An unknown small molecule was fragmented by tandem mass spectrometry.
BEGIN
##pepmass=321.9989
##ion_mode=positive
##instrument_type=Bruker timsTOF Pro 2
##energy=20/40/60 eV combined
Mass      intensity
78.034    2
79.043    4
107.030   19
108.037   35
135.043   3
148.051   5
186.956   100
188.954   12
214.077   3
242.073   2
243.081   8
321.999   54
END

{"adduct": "[M+H]+", "formula": "C13H9BrFN3O", "smiles": "O=c1n(Cc2cc(F)ccc2Br)nc2ccccn12", "name": "2-[(2-bromo-5-fluorophenyl)methyl]-2H,3H-[1,2,4]triazolo[4,3-a]pyridin-3-one"}
